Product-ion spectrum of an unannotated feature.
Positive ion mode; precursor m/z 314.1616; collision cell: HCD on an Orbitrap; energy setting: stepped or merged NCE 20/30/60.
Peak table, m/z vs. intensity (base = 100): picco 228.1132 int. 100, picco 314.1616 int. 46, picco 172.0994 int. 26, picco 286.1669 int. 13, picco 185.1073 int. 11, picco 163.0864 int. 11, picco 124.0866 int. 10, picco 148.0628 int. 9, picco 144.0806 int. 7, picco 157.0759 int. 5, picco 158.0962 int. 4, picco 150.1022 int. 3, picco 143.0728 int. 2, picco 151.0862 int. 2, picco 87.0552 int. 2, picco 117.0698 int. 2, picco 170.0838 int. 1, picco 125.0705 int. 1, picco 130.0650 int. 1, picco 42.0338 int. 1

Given [M+H]+, one obtains M = 314.1616 - 1.0073 = 313.1543 Da.
Tolerance 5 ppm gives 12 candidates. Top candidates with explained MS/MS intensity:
C8H21ClFN9O +0.5 ppm, 71%
C16H19N5O2 +1.4 ppm, 100%
C13H20FN5O3 -2.2 ppm, 45%
C11H20ClN9 +4.2 ppm, 79%
The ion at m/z 286.1669 discriminates the candidates: C16H19N5O2 gives C15H20N5O+, while C11H20ClN9 offers no subformula.
Preferred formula C16H19N5O2 -- +1.4 ppm, RDBE 10, strongest fragment support.
Fragment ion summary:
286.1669 C15H20N5O+, loss of carbon monoxide (CO)
228.1132 C13H14N3O+, loss of C3H6N2O
185.1073 C12H13N2+, loss of C4H7N3O2
172.0994 C11H12N2+, loss of C5H8N3O2
163.0864 C9H11N2O+, loss of C7H9N3O
157.0759 C10H9N2+, loss of C6H11N3O2
It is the C16H19N5O2 compound drawn as c1(-c2ccnn2C)ccc(CCNC(=O)N2CCNC2=O)cc1.
